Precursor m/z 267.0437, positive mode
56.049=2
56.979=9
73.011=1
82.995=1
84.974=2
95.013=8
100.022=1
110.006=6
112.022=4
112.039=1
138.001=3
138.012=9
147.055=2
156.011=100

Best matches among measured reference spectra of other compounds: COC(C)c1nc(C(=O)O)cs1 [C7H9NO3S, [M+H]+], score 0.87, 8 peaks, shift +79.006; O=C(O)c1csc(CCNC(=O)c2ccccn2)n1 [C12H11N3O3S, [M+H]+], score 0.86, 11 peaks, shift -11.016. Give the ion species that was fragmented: [M+H]+. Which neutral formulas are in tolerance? C11H10N2O4S (+1.1 ppm), C10H8FN4O2P (-1.8 ppm), C11H8ClFN4O (-2.4 ppm), C8H11FN2O5S (-3.2 ppm), C9H12FO6P (+3.3 ppm); 23 CHNOPSFCl formulas within 5 ppm. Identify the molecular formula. C11H10N2O4S. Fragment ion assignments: 156.011 C6H6NO2S+, 110.006 C5H4NS+, 95.013 C5H3O2+. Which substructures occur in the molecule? carboxylic acid, amide, furan, thiazole. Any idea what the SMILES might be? O=C(O)c1csc(CCNC(=O)c2ccco2)n1. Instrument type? Orbitrap ID-X. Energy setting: NCE 60.
